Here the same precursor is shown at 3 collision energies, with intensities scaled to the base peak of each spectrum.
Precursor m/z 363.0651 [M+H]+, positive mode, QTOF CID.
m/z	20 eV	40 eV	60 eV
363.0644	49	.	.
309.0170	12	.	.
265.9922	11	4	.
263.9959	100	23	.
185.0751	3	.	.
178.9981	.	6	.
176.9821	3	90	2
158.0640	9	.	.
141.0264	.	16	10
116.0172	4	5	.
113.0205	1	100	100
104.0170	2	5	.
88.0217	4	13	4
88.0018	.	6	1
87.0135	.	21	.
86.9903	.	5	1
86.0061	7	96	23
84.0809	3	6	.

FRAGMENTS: 309.0170 C10H11F2N2O3S2+, 263.9959 C9H8F2NO2S2+, 176.9821 C6H3F2O2S+, 88.0217 C3H6NS+, 87.0135 C3H5NS+, 86.0061 C3H4NS+
FORMULA: C14H16F2N2O3S2
SMILES: O=C(NCC1CC1)C1CSCN1S(=O)(=O)c1cc(F)cc(F)c1
NAME: N-(cyclopropylmethyl)-3-(3,5-difluorobenzenesulfonyl)-1,3-thiazolidine-4-carboxamide
